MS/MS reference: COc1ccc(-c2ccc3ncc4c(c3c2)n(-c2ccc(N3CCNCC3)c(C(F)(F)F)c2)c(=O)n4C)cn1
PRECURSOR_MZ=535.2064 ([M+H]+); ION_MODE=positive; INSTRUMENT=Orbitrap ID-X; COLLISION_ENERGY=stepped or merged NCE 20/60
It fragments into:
Abundant, > 30 %: 169.076; 170.084; 404.151; 475.189; 478.150; 535.207
Less abundant, 5–30 %: 56.049; 130.065; 131.073; 143.073; 167.073; 183.092; 184.100; 264.077; 277.109; 420.147; 433.155; 459.157; 464.134; 495.194
